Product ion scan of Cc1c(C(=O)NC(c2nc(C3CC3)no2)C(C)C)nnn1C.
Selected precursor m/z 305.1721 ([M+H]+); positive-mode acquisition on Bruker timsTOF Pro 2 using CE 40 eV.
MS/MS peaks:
strong (>30%): 124.0510
medium (5-30%): 195.1244 152.0948 108.0813 97.0766 96.0450 83.0609 68.0502
CCS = 173.4
